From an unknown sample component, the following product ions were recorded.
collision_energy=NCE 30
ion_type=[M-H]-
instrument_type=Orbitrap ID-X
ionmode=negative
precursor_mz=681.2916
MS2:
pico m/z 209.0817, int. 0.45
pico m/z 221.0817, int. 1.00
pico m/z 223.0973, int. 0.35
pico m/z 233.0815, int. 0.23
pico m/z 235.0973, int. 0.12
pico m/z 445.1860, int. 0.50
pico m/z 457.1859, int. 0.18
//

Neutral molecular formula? C37H46O12
Structure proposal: CCCC(=O)c1c(O)c(Cc2c(O)c(Cc3c(O)c(C)c(OC)c(C(=O)CCC)c3O)c(O)c(C(=O)C(C)CC)c2O)c(O)c(C)c1OC
State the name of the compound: Agrimol B
